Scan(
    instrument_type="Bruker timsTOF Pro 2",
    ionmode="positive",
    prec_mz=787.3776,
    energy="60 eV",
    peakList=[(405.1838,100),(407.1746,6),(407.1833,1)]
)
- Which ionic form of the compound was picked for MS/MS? [2M+Na]+
- What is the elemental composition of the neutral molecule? C19H30N2O4S
